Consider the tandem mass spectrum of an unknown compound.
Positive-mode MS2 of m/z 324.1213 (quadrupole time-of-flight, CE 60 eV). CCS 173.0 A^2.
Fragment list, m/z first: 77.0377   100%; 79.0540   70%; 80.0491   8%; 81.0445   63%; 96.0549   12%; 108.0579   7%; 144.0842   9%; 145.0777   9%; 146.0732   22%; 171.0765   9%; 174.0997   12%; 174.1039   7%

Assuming [M+H]+, what neutral mass results? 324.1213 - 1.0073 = 323.1140 Da.
56 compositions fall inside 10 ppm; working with C14H18ClN5O2 (-2.7 ppm; RDBE 8).
Fragment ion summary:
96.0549 C4H6N3+, loss of C10H13ClN2O2
81.0445 C4H5N2+, loss of C10H14ClN3O2
80.0491 C5H6N+, loss of C9H13ClN4O2
79.0540 C6H7+, loss of C8H12ClN5O2
77.0377 C6H5+, loss of C8H14ClN5O2
Structural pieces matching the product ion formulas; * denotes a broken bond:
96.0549 *Nc1nccc(*)n1
81.0445 *Cn1cc(*)cn1
So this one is rac-(1R,2R)-4-[(4-chloro-1H-pyrazol-1-yl)methyl]-2-{[4-(hydroxymethyl)pyrimidin-2-yl]amino}cyclopentan-1-ol, C14H18ClN5O2, with SMILES OCc1ccnc(NC2CC(Cn3cc(Cl)cn3)CC2O)n1.
